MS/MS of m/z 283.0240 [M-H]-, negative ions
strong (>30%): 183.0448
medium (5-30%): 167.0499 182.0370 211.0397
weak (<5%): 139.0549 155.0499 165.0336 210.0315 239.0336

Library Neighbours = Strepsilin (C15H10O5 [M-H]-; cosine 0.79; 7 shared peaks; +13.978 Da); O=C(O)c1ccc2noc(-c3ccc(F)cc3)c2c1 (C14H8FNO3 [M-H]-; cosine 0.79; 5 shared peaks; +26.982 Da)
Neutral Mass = 284.0321
Formula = C15H8O6
Fragments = 211.0397 C13H7O3-; 183.0448 C12H7O2-; 182.0370 C12H6O2-
Rdbe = 12
Class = Anthracenecarboxylic acids and derivatives
Np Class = Polyketides; Polycyclic aromatic polyketides; Anthraquinones and anthrones
Name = Rhein
Smiles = Oc1cccc2c1C(=O)c1c(O)cc(C(=O)O)cc1C2=O
Main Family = Polygonaceae
Instrument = Orbitrap ID-X
Collision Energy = NCE 60%
